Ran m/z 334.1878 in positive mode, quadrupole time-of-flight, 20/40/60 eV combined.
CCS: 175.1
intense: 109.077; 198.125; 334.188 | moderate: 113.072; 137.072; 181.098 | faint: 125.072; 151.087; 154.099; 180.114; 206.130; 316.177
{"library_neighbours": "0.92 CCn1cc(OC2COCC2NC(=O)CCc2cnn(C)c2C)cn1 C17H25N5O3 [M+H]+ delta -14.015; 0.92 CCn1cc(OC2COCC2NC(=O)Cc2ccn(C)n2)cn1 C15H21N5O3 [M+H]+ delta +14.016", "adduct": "[M+H]+", "neutral_mass": "333.1801", "formula": "C16H23N5O3", "fragments": "198.125 C9H16N3O2+, 181.098 C9H13N2O2+, 154.099 C7H12N3O+, 137.072 C7H9N2O+, 113.072 C5H9N2O+, 109.077 C6H9N2+", "groups": "amide; pyrazole", "name": "2-(3,5-dimethyl-1H-pyrazol-4-yl)-N-[(3S,4S)-4-[(1-ethyl-1H-pyrazol-4-yl)oxy]oxolan-3-yl]acetamide", "smiles": "C1OCC(Oc2cnn(CC)c2)C1NC(=O)Cc1c(C)n[nH]c1C"}
